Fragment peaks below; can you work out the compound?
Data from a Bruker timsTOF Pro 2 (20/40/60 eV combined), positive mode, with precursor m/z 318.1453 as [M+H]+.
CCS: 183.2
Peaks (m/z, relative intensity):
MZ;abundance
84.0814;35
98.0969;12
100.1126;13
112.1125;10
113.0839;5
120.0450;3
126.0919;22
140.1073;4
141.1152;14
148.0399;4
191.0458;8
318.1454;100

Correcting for [M+H]+, the parent compound comes out at 318.1453 - 1.0073 = 317.1380 Da.
My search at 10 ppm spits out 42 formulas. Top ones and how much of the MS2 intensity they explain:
C9H19N9O2S -0.7 ppm, 94%
C16H19N3O4 +1.5 ppm, 100%
C14H21F2N3OS +2.2 ppm, 97%
C12H26F2NO2PS -3.1 ppm, 95%
C11H20ClN7O2 +4.2 ppm, 97%
The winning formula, C16H19N3O4, shows a +1.5 ppm deviation and RDBE 9.
Major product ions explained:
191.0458 C9H7N2O3+, loss of C7H13NO
141.1152 C8H15NO+, loss of C8H5N2O3
126.0919 C7H12NO+, loss of C9H8N2O3
112.1125 C7H14N+, loss of C9H6N2O4
100.1126 C6H14N+, loss of C10H6N2O4
98.0969 C6H12N+, loss of C10H8N2O4
84.0814 C5H10N+, loss of C11H10N2O4; tetrahydropyridinium (piperidine type)
Cleaved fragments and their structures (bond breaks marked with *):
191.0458 *COc1ccc2oc(C(N)=O)nc2c1
141.1152 *CC(=O)N1CCC(C)CC1
126.0919 *C(=O)N1CCC(C)CC1
100.1126 *N1CCC(C)CC1
The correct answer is 5-[2-(4-methylpiperidin-1-yl)-2-oxoethoxy]-1,3-benzoxazole-2-carboxamide, C16H19N3O4, SMILES CC1CCN(C(=O)COc2ccc3oc(C(N)=O)nc3c2)CC1.
Remember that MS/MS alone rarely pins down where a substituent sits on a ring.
